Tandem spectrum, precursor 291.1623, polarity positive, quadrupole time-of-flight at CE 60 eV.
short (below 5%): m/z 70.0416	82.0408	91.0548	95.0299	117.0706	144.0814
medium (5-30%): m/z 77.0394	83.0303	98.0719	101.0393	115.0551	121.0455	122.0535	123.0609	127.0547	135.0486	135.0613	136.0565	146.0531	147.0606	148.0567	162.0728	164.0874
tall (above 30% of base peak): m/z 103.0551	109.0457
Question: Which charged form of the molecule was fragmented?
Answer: [M+H]+
Question: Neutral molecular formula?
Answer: C15H19FN4O
Question: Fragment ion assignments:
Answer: 148.0567 C9H7FN+; 146.0531 C10H7F+; 136.0565 C8H7FN+; 135.0486 C8H6FN+; 127.0547 C10H7+; 122.0535 C8H7F+; 121.0455 C8H6F+; 109.0457 C7H6F+
Question: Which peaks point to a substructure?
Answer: 109.0457 = fluorobenzyl
Question: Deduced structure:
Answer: CCn1nncc1CN1CCOC(c2cccc(F)c2)C1
